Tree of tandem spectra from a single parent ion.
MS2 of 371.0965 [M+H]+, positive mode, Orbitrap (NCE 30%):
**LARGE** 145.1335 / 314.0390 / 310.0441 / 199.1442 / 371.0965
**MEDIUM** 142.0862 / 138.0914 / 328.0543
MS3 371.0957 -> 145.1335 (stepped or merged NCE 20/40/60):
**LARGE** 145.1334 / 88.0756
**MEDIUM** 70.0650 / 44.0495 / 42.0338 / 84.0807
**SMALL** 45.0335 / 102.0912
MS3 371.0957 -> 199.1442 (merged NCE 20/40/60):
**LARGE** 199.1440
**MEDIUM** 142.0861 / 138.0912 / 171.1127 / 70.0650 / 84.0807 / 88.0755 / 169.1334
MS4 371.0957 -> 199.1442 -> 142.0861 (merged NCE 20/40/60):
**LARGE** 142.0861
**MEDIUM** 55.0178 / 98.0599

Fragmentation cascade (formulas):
C16H24BrN2O3+ -(C9H7BrO2)-> C7H17N2O+
C16H24BrN2O3+ -(C6H5BrO)-> C10H19N2O2+ -(C3H7N)-> C7H12NO2+
{"formula": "C16H23BrN2O3", "smiles": "C(CO)N1CCN(C(=O)CCOc2ccccc2Br)CC1C"}
